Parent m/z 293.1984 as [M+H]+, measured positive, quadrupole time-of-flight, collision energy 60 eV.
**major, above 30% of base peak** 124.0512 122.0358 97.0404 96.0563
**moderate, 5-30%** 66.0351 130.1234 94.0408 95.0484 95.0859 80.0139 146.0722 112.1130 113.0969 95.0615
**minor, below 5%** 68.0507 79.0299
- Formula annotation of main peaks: 130.1234 C7H16NO+; 124.0512 C5H6N3O+; 122.0358 C5H4N3O+; 96.0563 C4H6N3+; 95.0859 C7H11+; 95.0484 C6H7O+; 94.0408 C4H4N3+; 66.0351 C4H4N+
- Name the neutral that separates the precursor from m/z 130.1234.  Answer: C8H9N3O
- Neutral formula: C15H24N4O2
- In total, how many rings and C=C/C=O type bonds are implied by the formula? 6
- Candidate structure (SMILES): n1ccc(C(=O)N2CCC(CCCO)C2)c(NC(C)C)n1
